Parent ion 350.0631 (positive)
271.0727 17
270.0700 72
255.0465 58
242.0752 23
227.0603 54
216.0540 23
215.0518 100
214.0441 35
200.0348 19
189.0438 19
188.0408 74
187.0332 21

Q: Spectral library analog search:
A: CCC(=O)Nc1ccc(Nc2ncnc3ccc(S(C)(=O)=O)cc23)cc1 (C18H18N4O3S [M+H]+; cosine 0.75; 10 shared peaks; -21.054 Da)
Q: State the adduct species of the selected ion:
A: [M+H]+
Q: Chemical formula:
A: C15H15N3O3S2
Q: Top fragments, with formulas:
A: 270.0700 C14H12N3OS+; 242.0752 C13H12N3S+; 214.0441 C11H8N3S+
Q: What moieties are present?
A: amide; sulfone; benzene ring; imidazole; thiazole
Q: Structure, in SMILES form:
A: CC(C(=O)Nc1ccc(-c2cn3ccsc3n2)cc1)S(C)(=O)=O
Q: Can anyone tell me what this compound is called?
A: N-(4-{imidazo[2,1-b][1,3]thiazol-6-yl}phenyl)-2-methanesulfonylpropanamide
Q: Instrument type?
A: Bruker timsTOF Pro 2
Q: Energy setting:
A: 60 eV
Q: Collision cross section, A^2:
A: 188.2
